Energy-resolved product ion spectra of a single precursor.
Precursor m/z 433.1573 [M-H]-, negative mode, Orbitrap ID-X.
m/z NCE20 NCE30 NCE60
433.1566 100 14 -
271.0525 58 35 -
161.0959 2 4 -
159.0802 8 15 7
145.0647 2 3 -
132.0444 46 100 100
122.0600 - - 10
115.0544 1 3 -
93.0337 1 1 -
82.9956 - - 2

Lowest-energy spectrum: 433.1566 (C25H25N2O3S-) on top. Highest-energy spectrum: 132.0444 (C8H6NO-) on top.
fragments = 159.0802 C11H11O-, 132.0444 C8H6NO-
formula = C25H26N2O3S
smiles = O=C(Cc1ccc(NC(=O)C2(c3ccccc3)CCOCC2)cc1)NCc1cccs1
